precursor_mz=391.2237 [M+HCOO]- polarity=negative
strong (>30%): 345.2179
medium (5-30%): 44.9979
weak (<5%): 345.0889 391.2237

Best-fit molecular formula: C20H30N2O3. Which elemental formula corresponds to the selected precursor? C21H31N2O5-. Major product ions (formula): 345.2179 C20H29N2O3-. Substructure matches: amide. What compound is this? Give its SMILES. C1CC=CCCC1C(=O)NC1COCC1NC(=O)C1CCC=CCC1. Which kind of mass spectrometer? Orbitrap ID-X. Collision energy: NCE 15%.
